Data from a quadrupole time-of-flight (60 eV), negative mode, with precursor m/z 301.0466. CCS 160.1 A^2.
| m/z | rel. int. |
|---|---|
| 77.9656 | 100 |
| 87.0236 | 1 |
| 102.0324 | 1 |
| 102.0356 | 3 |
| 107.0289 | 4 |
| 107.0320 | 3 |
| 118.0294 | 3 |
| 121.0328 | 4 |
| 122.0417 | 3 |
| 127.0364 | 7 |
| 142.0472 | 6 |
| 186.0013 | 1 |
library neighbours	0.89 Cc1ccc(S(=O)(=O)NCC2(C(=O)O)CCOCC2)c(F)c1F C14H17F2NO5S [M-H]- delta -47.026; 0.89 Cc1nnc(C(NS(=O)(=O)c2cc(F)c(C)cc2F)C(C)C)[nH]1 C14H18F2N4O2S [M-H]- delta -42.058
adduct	[M-H]-
candidate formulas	C12H12F2N2O3S (+0.7 ppm), C10H12ClFN6S (+7.3 ppm), C10H9F3N6S (-7.5 ppm); 68 CHNOPSFCl formulas within 10 ppm
formula	C12H12F2N2O3S
precursor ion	C12H11F2N2O3S-
fragments	127.0364 C7H5F2-, 77.9656 NO2S-
groups	sulfonamide, benzene ring, aryl fluoride
smiles	Cc1ccc(S(=O)(=O)NCCc2cnoc2)c(F)c1F
